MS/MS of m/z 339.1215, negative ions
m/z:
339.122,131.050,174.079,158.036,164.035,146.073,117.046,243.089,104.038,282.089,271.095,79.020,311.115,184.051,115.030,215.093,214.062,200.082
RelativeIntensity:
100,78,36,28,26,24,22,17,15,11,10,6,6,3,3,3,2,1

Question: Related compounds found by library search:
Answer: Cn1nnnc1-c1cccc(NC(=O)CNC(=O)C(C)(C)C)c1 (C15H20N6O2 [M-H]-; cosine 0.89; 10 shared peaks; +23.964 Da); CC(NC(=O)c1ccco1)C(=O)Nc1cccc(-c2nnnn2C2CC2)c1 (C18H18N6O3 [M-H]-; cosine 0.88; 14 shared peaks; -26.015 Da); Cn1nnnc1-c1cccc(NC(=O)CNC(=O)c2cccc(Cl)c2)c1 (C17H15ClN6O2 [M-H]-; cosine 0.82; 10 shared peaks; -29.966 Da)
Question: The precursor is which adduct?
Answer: [M-H]-
Question: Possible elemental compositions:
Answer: C15H24Cl2F2N2 (+0.9 ppm), C16H16N6O3 (+1.1 ppm), C9H22ClN8O2P (-1.2 ppm), C18H25ClO2S (+7.0 ppm); 66 CHNOPSFCl formulas within 10 ppm
Question: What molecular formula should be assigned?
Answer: C16H16N6O3
Question: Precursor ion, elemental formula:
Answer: C16H15N6O3-
Question: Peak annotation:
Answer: 271.095 C12H11N6O2-, 174.079 C8H8N5-, 164.035 C8H6NO3-, 131.050 C9H7O-, 79.020 C5H3O-
Question: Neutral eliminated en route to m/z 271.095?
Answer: C4H4O
Question: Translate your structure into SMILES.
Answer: CC(NC(=O)c1ccco1)C(=O)Nc1cccc(-c2nnnn2C)c1
Question: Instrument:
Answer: Bruker timsTOF Pro 2
Question: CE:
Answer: 20/40/60 eV combined
Question: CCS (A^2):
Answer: 184.7
